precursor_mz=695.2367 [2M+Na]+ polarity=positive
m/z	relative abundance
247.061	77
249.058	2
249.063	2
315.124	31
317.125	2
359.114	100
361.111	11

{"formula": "C17H21ClN2O3", "rdbe": "8", "smiles": "CN(CC1(CC(=O)O)CC1)C1CCN(c2ccccc2Cl)C1=O", "instrument": "Bruker timsTOF Pro 2", "collision_energy": "60 eV", "ccs": "243.1"}
